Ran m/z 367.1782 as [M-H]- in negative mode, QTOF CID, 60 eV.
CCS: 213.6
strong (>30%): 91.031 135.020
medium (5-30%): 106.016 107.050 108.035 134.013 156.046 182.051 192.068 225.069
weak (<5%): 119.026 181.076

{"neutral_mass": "368.1848", "candidate_formulas": "C20H24N4O3 (+1.7 ppm), C12H25F5N4O3 (+2.2 ppm), C15H25ClN8O (+4.1 ppm), C17H30F2O4S (+5.9 ppm); 60 CHNOPSFCl formulas within 10 ppm", "formula": "C20H24N4O3", "precursor_ion": "C20H23N4O3-", "fragments": "135.020 C6H3N2O2-, 107.050 C7H7O-, 91.031 C5H3N2-", "smiles": "Cc1ccc(Oc2ccc(NC(=O)N3CCN4CCOCC4C3)cn2)cc1"}
